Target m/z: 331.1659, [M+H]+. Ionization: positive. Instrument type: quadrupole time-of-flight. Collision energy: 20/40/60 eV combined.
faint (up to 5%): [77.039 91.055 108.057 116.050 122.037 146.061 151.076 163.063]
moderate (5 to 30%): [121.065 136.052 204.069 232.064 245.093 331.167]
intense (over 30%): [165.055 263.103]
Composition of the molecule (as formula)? C18H22N2O4. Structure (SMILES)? COc1ccc(OC)c(-c2cc(C(=O)N(C)C(C)C3CC3)no2)c1.
